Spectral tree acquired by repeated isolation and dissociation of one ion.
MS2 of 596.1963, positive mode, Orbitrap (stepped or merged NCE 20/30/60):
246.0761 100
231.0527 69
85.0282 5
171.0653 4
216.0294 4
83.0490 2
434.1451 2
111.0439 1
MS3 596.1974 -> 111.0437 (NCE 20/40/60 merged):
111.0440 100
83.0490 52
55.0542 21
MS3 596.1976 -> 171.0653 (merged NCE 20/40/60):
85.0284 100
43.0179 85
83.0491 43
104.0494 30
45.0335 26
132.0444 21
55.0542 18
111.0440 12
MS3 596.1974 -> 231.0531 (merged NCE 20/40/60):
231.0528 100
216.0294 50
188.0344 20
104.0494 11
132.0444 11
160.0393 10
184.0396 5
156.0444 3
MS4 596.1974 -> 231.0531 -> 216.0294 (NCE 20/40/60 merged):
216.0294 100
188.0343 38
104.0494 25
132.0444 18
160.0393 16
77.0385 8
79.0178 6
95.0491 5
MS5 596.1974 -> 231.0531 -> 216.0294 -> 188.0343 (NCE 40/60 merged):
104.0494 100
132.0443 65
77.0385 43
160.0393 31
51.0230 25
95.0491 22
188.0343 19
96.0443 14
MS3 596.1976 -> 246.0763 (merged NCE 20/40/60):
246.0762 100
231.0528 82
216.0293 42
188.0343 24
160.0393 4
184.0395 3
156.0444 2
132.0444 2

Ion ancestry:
C27H34NO14+ -(C21H27NO12)-> C6H7O2+
C27H34NO14+ -(C19H23NO10)-> C8H11O4+
C27H34NO14+ -(C15H25O10)-> C12H9NO4+ -(CH3)-> C11H6NO4+ -(CO)-> C10H6NO3+
C27H34NO14+ -(C14H22O10)-> C13H12NO4+
Adduct	[M+H]+
Formula	C27H33NO14
Class	Organooxygen compounds / Carbohydrates and carbohydrate conjugates
Smiles	COc1c2ccoc2nc2c(OC)c(OC3OC(C)C(O)C(OC4OC(CO)C(O)C(O)C4O)C3OC(C)=O)ccc12
Name	Haplosidine
Reported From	Haplophyllum acutifolium
